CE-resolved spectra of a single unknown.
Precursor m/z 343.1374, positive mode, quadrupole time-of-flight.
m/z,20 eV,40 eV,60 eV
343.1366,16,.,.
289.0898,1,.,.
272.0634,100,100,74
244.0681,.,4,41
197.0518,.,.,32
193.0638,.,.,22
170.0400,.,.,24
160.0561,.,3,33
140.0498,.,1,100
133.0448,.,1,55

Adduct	[M+H]+
Formula	C18H16F2N4O
Smiles	O=C(NCC1CC1)c1cnn2c(C(F)F)cc(-c3ccccc3)nc12
Name	N-(cyclopropylmethyl)-7-(difluoromethyl)-5-phenylpyrazolo[1,5-a]pyrimidine-3-carboxamide
